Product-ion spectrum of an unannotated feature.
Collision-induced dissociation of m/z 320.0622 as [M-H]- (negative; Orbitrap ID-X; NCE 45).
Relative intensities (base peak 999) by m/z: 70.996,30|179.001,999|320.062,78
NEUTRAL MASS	321.0703
PRECURSOR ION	C15H15ClN3OS-
FORMULA	C15H16ClN3OS
RDBE	9
GROUPS	amide, benzene ring, aryl chloride
SMILES	O=C(Nc1nnc(C2CCCCC2)s1)c1ccc(Cl)cc1
